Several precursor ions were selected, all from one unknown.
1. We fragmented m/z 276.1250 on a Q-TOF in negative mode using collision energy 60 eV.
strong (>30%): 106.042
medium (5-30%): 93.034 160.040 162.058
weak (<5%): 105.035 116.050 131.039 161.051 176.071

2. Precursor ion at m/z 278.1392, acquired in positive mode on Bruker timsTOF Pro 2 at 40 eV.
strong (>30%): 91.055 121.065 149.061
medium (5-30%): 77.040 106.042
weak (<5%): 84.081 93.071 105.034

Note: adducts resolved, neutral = 277.1323 from 276.1250 as [M-H]-, 277.1319 from 278.1392 as [M+H]+.
formula: C15H19NO4
fragments: from the [M-H]- precursor, 162.058 C9H8NO2-, 160.040 C9H6NO2-, 116.050 C8H6N-, 106.042 C7H6O-, 93.034 C6H5O-
smiles: COc1cc(C(=O)N2CCC(C)(C(=O)O)C2)ccc1C
